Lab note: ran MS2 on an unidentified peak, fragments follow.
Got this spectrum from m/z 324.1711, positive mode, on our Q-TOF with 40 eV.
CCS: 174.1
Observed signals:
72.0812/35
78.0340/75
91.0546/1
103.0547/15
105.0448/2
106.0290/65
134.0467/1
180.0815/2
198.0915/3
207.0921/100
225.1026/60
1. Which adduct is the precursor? [M+H]+
2. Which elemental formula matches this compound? C19H21N3O2
3. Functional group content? amide; benzene ring; pyridine; pyrrolidine
4. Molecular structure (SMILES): O=C(NC(Cc1ccccc1)C(=O)N1CCCC1)c1ccccn1
